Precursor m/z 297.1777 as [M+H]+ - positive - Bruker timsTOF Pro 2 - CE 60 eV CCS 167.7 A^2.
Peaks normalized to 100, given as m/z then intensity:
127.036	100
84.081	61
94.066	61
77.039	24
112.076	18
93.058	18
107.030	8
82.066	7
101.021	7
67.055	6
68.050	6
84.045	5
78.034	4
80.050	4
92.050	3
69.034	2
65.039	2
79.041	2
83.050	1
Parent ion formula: C16H23F2N2O+. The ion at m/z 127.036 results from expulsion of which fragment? C9H18N2O. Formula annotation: C16H22F2N2O. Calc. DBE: 6. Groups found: amide, secondary amine, benzene ring, piperidine, aryl fluoride. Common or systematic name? N-[4-(3,4-difluorophenyl)butan-2-yl]piperidine-4-carboxamide. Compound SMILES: CC(CCc1ccc(F)c(F)c1)NC(=O)C1CCNCC1.
